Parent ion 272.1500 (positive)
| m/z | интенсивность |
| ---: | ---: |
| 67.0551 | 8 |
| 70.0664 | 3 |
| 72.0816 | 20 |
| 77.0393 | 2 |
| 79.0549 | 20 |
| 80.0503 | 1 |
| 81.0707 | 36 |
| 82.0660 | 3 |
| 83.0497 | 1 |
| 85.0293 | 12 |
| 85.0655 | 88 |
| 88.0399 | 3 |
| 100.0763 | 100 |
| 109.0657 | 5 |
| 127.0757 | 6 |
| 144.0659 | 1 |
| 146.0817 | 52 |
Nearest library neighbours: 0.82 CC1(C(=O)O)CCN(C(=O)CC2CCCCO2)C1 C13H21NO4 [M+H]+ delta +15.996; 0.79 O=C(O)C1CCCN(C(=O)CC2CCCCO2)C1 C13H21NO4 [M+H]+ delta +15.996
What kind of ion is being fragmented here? [M+H]+
Possible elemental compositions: C9H17F4N5 (+2.6 ppm), C13H21NO5 (+2.8 ppm), C14H22FNOS (+7.8 ppm); 13 CHNOPSFCl formulas within 10 ppm
Formula: C13H21NO5
Ion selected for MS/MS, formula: C13H22NO5+
Any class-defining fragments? 100.0763 = methylene-morpholinium
Name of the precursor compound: rac-(2R,6S)-6-methyl-4-[2-(oxan-2-yl)acetyl]morpholine-2-carboxylic acid
Top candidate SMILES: CC1CN(C(=O)CC2CCCCO2)CC(C(=O)O)O1
MS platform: Bruker timsTOF Pro 2
Collision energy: 40 eV
CCS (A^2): 160.3
